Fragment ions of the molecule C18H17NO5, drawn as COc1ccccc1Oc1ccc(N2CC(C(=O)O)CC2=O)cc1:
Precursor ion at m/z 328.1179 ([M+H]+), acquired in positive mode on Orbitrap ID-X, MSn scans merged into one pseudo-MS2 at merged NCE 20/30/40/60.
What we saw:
{"peak_mz": [51.023,52.031,65.039,77.038,95.049,106.065,123.044,212.071,213.078,228.102,328.118], "relInt": [0.37,0.22,0.28,0.37,1.00,0.29,0.83,0.12,0.12,0.46,0.59], "label": ["C4H3+","C4H4+","C5H5+","C6H5+","C6H7O+","C7H8N+","C7H7O2+","C13H10NO2+","C13H11NO2+","C14H14NO2+","C18H18NO5+"]}
